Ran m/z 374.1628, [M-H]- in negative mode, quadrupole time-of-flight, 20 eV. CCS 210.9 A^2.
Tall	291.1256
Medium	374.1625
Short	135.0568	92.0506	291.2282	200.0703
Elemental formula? C21H21N5O2
Compound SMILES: O=C(Nc1ccc(C(=O)Nc2ccn(Cc3ccccc3)n2)cc1)NC1CC1
